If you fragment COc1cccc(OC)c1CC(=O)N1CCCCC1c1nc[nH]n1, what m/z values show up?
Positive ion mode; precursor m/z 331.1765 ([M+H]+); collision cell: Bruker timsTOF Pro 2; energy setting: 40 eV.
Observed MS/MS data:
- [70.0410, 10] (C2H4N3+)
- [77.0395, 4] (C6H5+)
- [84.0816, 67] (C5H10N+)
- [91.0549, 37] (C7H7+)
- [93.0705, 11] (C7H9+)
- [103.0552, 3] (C8H7+)
- [121.0657, 11] (C8H9O+)
- [123.0817, 9] (C8H11O+)
- [136.0880, 4] (C7H10N3+)
- [151.0764, 100] (C9H11O2+)
- [153.1145, 57] (C7H13N4+)
CCS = 174.1
